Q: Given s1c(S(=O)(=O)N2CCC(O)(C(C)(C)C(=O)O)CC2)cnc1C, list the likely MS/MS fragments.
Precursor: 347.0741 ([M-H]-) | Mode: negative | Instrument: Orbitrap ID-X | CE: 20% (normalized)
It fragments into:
s [> 30 %]: 87.0446, 259.0207, 347.0733
m [5–30 %]: 162.0224
